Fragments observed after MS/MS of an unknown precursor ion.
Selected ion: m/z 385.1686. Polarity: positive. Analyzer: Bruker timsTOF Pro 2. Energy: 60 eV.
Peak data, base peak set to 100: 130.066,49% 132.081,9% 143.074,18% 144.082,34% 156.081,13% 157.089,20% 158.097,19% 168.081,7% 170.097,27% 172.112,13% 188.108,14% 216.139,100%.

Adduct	[M+H]+
Neutral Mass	384.1605
Precursor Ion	C22H26ClN2O2+
Fragments	216.139 C14H18NO+; 170.097 C12H12N+; 157.089 C11H11N+; 144.082 C10H10N+; 130.066 C9H8N+
Formula	C22H25ClN2O2
Groups	amide; aniline nitrogen; benzene ring; aryl chloride
Name	N-[(4-chlorophenyl)methyl]-2-{1,2-dihydrospiro[indole-3,4'-oxan]-1-yl}propanamide
Smiles	CC(C(=O)NCc1ccc(Cl)cc1)N1CC2(CCOCC2)c2ccccc21
